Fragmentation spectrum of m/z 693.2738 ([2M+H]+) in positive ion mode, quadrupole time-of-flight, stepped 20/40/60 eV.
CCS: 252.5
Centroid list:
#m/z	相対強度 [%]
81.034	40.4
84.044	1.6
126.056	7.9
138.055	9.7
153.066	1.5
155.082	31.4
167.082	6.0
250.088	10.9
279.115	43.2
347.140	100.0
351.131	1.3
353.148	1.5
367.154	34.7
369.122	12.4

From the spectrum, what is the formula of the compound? C18H19FN2O4
Candidate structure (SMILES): c1ccc(CN2CC(C(=O)NCCOc3cccc(F)c3)CC2=O)o1
Exam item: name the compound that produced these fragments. N-[2-(3-fluorophenoxy)ethyl]-1-[(furan-2-yl)methyl]-5-oxopyrrolidine-3-carboxamide
